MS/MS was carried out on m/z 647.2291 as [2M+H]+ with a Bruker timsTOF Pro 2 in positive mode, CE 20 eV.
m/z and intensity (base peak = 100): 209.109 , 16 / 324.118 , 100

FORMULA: C15H18FN3O2S
PRECURSOR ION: C30H37F2N6O4S2+
RDBE: 8
